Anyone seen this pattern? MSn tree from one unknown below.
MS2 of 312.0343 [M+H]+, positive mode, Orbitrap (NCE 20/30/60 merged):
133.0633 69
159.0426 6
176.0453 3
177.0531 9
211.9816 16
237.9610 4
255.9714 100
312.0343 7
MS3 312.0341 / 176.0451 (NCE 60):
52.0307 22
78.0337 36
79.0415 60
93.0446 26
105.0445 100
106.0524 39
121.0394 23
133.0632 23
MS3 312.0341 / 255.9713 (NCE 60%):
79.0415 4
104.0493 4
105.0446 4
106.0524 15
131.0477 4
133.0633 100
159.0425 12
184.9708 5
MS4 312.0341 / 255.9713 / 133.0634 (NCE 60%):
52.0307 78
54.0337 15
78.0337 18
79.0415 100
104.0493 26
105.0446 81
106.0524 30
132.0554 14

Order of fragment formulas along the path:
C12H15BrN3O2+, minus C4H9Br gives C8H6N3O2+
C12H15BrN3O2+, minus C4H8 gives C8H7BrN3O2+, minus CBrO2 gives C7H7N3+
Neutral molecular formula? C12H14BrN3O2. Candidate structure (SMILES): n1cc2cc(NC(=O)OC(C)(C)C)c(Br)cc2[nH]1.
